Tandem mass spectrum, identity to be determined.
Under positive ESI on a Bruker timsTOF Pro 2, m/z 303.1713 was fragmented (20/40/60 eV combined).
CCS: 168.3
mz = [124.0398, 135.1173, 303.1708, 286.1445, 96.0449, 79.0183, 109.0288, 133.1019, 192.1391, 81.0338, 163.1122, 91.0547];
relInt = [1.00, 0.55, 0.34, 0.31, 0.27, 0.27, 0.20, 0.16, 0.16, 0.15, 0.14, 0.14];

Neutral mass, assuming [M+H-H2O]+: 303.1713 + 17.0033 = 320.1746 Da.
Within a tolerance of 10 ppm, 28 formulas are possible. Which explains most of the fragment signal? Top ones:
C14H25FN2O5 -0.5 ppm, 100%
C17H24N2O4 +3.1 ppm, 100%
C12H25ClN6O2 +5.7 ppm, 100%
C11H25N6O3P +6.3 ppm, 100%
C10H21FN8O3 +7.9 ppm, 100%
Equal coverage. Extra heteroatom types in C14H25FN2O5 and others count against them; C17H24N2O4 stands (+3.1 ppm, RDBE 7).
Which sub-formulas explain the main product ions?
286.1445 C17H20NO3+, loss of ammonia (H3N)
192.1391 C12H18NO+, loss of C5H5NO2
135.1173 C10H15+, loss of C7H8N2O3
133.1019 C10H13+, loss of C7H10N2O3
124.0398 C6H6NO2+, loss of C11H17NO
109.0288 C6H5O2+, loss of C11H18N2O
96.0449 C5H6NO+, loss of C12H17NO2
81.0338 C5H5O+, loss of C12H18N2O2
79.0183 C5H3O+, loss of C12H20N2O2
Suggested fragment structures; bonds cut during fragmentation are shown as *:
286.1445 *C(=O)c1ccc(CNC(=O)C2CC(*)(C3CCCCC3)C2)o1
192.1391 *CNC(=O)C1CC(*)(C2CCCCC2)C1
135.1173 *C1CC(*)(C2CCCCC2)C1
133.1019 *C1CC(*)(C2CCCCC2)C1
Final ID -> NC(=O)c1ccc(CNC(=O)C2CC(O)(C3CCCCC3)C2)o1 | C17H24N2O4
